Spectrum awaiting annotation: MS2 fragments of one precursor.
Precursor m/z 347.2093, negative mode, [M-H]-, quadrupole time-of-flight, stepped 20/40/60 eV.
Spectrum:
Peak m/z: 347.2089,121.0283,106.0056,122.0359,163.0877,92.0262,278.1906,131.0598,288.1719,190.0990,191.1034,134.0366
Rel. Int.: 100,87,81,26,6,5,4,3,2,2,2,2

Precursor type [M-H]-; M(neutral) = 347.2093 + 1.0073 = 348.2166 Da.
Formula: C18H28N4O3, +1.3 ppm, RDBE 7 (one of 21 candidates at 10 ppm).
Assigned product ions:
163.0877 C9H11N2O-, loss of C9H16N2O2
122.0359 C5H4N3O-, loss of C13H23NO2
106.0056 C4N3O-, loss of C14H27NO2
92.0262 C4H2N3-, loss of C14H25NO3
Product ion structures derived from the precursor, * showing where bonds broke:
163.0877 *c1nc(C)oc1N1CCC(*)CC1
122.0359 *N(*)c1oc(C)nc1C#N
Spectrum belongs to 1-(4-cyano-2-methyl-1,3-oxazol-5-yl)-N-(1-ethoxy-3-methylbutan-2-yl)piperidine-4-carboxamide (C18H28N4O3); structure given as C(COCC)(NC(=O)C1CCN(c2oc(C)nc2C#N)CC1)C(C)C.
